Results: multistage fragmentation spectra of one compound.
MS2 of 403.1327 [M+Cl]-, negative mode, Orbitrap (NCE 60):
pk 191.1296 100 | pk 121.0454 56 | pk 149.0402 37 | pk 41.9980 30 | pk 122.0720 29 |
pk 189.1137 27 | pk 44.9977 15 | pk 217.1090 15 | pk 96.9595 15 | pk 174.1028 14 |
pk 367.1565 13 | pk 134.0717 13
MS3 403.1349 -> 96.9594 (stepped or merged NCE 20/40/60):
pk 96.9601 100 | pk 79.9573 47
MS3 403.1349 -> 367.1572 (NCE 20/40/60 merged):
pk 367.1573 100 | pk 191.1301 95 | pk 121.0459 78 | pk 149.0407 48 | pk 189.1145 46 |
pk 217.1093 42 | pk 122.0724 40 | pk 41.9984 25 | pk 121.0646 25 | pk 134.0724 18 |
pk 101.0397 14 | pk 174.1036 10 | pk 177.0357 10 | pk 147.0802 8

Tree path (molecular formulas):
C20H21ClFN4O2- -(ClH)-> C20H20FN4O2-
Formula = C20H21FN4O2
Smiles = C1CCC(c2n[nH]c(C3CC3)n2)CN1C(=O)c1oc2ccc(F)cc2c1C
